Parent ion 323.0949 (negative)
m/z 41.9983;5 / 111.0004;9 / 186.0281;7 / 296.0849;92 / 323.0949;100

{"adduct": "[M-H]-", "formula": "C19H17ClN2O", "fragments": "296.0849 C18H15ClNO-, 111.0004 C6H4Cl-, 41.9983 CNO-", "diagnostic_ions": "41.9983 = cyanate", "groups": "amide; nitrile; benzene ring; aryl chloride", "smiles": "c1(NC(=O)c2ccc(Cl)cc2)ccc(C2(C#N)CCCC2)cc1", "instrument": "Orbitrap ID-X", "collision_energy": "NCE 20/30/60 merged"}
